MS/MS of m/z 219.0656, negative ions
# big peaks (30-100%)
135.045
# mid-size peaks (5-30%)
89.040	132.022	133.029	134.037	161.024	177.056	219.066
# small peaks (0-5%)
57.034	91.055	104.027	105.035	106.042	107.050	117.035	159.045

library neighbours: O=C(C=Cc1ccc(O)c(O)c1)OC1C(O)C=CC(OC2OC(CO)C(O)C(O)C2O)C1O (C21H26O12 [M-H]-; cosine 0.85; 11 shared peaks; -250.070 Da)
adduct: [M-H]-
neutral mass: 220.0736
candidate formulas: C7H13ClN4O2 (+0.8 ppm), C6H13N4O3P (+1.6 ppm), C10H14F2OS (-2.1 ppm), C13H13FS (+3.1 ppm), C12H12O4 (-3.1 ppm); 6 CHNOPSFCl formulas within 5 ppm
formula: C12H12O4
precursor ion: C12H11O4-
class: Phenols
np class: Shikimates and Phenylpropanoids / Diarylheptanoids / Linear diarylheptanoids
smiles: CC(=O)C=C(O)C=Cc1ccc(O)c(O)c1
name: hispolon
instrument: Orbitrap ID-X, MSn scans merged into one pseudo-MS2
collision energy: stepped or merged NCE 20/30/40/60
